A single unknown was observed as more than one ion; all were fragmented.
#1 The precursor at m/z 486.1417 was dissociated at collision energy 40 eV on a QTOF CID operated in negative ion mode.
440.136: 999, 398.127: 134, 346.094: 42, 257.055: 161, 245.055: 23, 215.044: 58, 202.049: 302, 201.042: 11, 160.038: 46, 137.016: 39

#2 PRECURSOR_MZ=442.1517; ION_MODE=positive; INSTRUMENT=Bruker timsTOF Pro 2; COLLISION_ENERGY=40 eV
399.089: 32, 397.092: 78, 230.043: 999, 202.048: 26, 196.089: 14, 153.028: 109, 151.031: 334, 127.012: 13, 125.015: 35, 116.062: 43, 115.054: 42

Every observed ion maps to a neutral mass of 441.1435 from 486.1417 as [M+HCOO]-, 441.1444 from 442.1517 as [M+H]+.
- What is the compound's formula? C21H23ClF3N3O2
- Annotated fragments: from the [M+HCOO]- precursor, 440.136 C21H22ClF3N3O2-, 257.055 C11H8F3N2O2-, 215.044 C9H6F3N2O-, 202.049 C9H7F3NO-, 160.038 C7H5F3N-
- Structural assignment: CC(=O)Nc1cc(C(=O)NCC(CN(C)C)c2ccc(Cl)cc2)cc(C(F)(F)F)c1
